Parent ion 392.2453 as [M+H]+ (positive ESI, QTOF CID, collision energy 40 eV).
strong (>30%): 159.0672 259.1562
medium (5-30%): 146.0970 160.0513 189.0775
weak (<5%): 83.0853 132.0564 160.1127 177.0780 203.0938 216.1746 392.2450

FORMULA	C23H29N5O
SMILES	c1(C(=O)NC(CN2CCc3ccccc3C2)C(C)(C)C)ccnc2c1ncn2C
